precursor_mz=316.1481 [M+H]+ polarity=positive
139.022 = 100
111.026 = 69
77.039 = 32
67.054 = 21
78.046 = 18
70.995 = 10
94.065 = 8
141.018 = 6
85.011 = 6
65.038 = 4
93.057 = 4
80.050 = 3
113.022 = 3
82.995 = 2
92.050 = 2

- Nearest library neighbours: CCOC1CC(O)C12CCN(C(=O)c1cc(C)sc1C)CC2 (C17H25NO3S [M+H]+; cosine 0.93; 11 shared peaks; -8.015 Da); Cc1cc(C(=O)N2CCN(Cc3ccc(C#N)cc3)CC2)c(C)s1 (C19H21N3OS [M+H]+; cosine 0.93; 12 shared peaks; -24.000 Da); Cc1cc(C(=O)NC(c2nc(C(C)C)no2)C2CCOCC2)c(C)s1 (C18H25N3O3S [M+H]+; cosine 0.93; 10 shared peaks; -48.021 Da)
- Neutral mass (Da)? 315.1405
- Which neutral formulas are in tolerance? C12H24F2NO4P (-0.9 ppm), C17H21N3OS (+0.9 ppm), C9H17F4N7O (-7.1 ppm); 35 CHNOPSFCl formulas within 10 ppm
- Proposed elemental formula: C17H21N3OS
- Precursor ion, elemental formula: C17H22N3OS+
- Identify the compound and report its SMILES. Cc1cc(C(=O)N2CCN(Cc3cccnc3)CC2)c(C)s1
- MS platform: Bruker timsTOF Pro 2
- Which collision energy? 60 eV
- CCS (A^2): 180.6
